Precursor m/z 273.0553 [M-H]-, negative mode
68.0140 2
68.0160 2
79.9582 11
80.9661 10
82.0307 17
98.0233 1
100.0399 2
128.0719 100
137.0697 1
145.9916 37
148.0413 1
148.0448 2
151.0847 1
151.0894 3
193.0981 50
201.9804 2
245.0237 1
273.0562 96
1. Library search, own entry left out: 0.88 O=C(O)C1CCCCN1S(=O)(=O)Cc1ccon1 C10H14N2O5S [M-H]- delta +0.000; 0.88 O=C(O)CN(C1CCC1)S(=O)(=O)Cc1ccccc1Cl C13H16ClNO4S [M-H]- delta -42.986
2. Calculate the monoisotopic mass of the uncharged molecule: 274.0623
3. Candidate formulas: C10H14N2O5S (+0.9 ppm), C7H15FN2O6S (-3.3 ppm), C10H17ClF2O2S (+7.3 ppm); 47 CHNOPSFCl formulas within 10 ppm
4. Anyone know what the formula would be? C10H14N2O5S
5. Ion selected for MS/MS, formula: C10H13N2O5S-
6. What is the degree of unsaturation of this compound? 5
7. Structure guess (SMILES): O=C(O)CN(C1CCC1)S(=O)(=O)Cc1ccon1
8. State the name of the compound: 2-[N-cyclobutyl(1,2-oxazol-3-yl)methanesulfonamido]acetic acid
9. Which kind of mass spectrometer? Bruker timsTOF Pro 2
10. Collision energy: 20 eV
11. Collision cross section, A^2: 156.1
